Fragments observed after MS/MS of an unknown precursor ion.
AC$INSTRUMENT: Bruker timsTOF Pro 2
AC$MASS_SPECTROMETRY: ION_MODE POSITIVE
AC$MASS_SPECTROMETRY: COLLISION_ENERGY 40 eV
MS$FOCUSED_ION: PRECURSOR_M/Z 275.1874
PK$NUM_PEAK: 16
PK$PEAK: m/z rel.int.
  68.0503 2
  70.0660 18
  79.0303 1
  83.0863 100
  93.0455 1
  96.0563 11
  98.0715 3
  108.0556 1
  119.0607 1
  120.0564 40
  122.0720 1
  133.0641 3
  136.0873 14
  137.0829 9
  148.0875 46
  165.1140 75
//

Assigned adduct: [M+H]+. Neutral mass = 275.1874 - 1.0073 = 274.1801 Da.
10 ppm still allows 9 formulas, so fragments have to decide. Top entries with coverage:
C15H22N4O +2.8 ppm, 100%
C13H27N2O2P -3.3 ppm, 98%
C14H27ClN2O -3.9 ppm, 98%
Rather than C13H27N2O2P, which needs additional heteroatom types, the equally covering C15H22N4O is selected (+2.8 ppm, RDBE 7).
Observed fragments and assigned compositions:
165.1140 C8H13N4+, loss of C7H10O
148.0875 C8H10N3+, loss of C7H13NO
136.0873 C7H10N3+, loss of C8H13NO
120.0564 C6H6N3+, loss of C9H17NO
96.0563 C4H6N3+, loss of C11H17NO
83.0863 C6H11+, loss of C9H12N4O
70.0660 C4H8N+, loss of C11H15N3O; pyrrolinium (proline/pyrrolidine immonium)
For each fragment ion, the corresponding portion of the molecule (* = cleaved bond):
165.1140 *N1CCC(Nc2cnccn2)C1
148.0875 *CCC(C*)Nc1cnccn1
96.0563 *Nc1cnccn1
83.0863 *C1CCCCC1
Spectrum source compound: O=C(C1CCCCC1)N1CCC(Nc2cnccn2)C1, C15H22N4O.
